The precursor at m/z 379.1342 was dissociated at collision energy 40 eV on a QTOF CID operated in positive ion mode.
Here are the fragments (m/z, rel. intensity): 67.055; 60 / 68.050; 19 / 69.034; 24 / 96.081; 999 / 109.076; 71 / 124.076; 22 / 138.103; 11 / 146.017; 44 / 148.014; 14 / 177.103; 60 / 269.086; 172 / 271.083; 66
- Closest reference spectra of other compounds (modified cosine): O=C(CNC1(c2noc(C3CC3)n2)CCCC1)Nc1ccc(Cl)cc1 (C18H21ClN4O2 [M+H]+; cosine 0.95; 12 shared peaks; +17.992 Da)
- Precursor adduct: [M+H]+
- Formulas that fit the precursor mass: C16H19FN6O2S (-1.3 ppm), C18H20ClFN4O2 (+2.8 ppm), C11H22F4N6S2 (-3.8 ppm), C12H27O11P (-5.8 ppm), C14H26F3O4PS (+7.3 ppm); 132 CHNOPSFCl formulas within 10 ppm
- What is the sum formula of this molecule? C18H20ClFN4O2
- Peak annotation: 269.086 C13H15ClFN2O+; 177.103 C10H13N2O+; 109.076 C6H9N2+; 96.081 C6H10N+; 67.055 C5H7+
- Loss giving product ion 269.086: C5H6N2O
- Which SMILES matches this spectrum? C(=O)(CNC1(c2noc(C3CC3)n2)CCCC1)Nc1ccc(F)cc1Cl
